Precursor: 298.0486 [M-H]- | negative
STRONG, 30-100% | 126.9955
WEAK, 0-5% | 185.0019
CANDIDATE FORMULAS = C13H14ClNO5 (-0.6 ppm), C12H6FN7O2 (-2.8 ppm), C13H15FNO2PS (+4.6 ppm), C11H11ClFN5O2 (-8.9 ppm), C9H9F4N3O4 (+9.9 ppm); 53 CHNOPSFCl formulas within 10 ppm
FORMULA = C13H14ClNO5
SMILES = O=C(O)C1COCCN1C(=O)COc1ccccc1Cl
INSTRUMENT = Bruker timsTOF Pro 2
COLLISION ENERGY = 40 eV
CCS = 167.2
